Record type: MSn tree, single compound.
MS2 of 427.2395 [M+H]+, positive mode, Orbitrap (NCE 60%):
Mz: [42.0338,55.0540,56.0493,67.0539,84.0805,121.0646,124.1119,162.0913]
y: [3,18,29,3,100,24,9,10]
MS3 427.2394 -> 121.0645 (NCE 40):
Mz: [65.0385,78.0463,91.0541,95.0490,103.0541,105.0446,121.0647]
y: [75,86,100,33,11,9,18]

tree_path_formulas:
C25H32FN2O3+ -(C17H23FN2O2)-> C8H9O+
1. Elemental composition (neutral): C25H31FN2O3
2. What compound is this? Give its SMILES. COc1cccc(CC(=O)N2CCC(N3CCC(Oc4ccccc4F)CC3)CC2)c1
